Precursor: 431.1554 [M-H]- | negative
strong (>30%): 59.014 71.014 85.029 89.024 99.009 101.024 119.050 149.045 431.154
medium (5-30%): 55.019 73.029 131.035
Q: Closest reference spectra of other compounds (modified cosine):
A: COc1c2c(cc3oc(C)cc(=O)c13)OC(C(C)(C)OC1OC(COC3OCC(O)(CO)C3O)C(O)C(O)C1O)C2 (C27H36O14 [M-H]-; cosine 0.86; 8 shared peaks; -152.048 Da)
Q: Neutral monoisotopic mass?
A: 432.1632
Q: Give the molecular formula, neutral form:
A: C19H28O11
Q: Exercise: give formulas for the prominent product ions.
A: 149.045 C5H9O5-, 119.050 C8H7O-, 89.024 C3H5O3-, 71.014 C3H3O2-, 59.014 C2H3O2-
Q: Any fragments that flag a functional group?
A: 59.014 = acetate or sugar cross-ring ion
Q: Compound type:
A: Carbohydrates and carbohydrate conjugates
Q: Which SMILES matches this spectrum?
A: OCC1(O)COC(OCC2OC(OCCc3ccc(O)cc3)C(O)C(O)C2O)C1O
Q: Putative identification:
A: Osmanthuside H
Q: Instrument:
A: Orbitrap ID-X, MSn scans merged into one pseudo-MS2
Q: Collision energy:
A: stepped or merged NCE 20/30/40/60
